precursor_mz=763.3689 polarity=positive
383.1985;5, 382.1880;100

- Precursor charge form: [2M+H]+
- Monoisotopic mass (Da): 381.1801
- Which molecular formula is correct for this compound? C20H23N5O3
- Which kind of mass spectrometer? Bruker timsTOF Pro 2
- Collision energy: 20 eV
- CCS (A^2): 281.4
